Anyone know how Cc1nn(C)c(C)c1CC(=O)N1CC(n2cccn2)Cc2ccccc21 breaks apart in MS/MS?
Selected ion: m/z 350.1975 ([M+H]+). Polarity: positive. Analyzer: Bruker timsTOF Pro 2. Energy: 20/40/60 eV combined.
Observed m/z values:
{"masses": [350.1983, 200.1191, 151.0871, 132.0814, 123.0923], "heights": [31, 5, 7, 8, 100]}
CCS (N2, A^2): 178.0
